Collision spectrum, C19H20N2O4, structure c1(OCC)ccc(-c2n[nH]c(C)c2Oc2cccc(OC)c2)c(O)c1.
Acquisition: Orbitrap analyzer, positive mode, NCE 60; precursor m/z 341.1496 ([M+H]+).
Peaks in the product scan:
strong (>30%): 147.0438 190.0736 [C10H10N2O2+]
medium (5-30%): 161.0593 161.0714 [C9H9N2O+] 175.0753 189.0659 [C10H9N2O2+] 218.1053 [C12H14N2O2+] 242.0814
weak (<5%): 120.0441 120.0679 121.0518 133.0644 133.0757 148.0390 149.0469 162.0544 162.0675 162.0792 [C9H10N2O+] 175.0500 [C9H7N2O2+] 228.0654
